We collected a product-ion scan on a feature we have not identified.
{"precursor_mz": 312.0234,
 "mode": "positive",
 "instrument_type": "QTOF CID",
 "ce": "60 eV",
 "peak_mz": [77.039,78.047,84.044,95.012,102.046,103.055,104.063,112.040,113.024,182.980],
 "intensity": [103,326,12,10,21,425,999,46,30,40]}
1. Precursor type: [M+H]+
2. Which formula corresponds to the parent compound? C13H14BrNO3
3. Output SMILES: CC(NC(=O)C1CC1C(=O)O)c1cccc(Br)c1
4. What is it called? 2-{[1-(3-bromophenyl)ethyl]carbamoyl}cyclopropane-1-carboxylic acid
